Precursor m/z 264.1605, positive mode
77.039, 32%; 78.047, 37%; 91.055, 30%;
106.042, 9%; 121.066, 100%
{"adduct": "[M+H]+", "formula": "C15H21NO3", "rdbe": "6", "smiles": "COc1ccc(CN(C)C(=O)C2OCCC2C)cc1", "instrument": "Bruker timsTOF Pro 2", "collision_energy": "60 eV"}
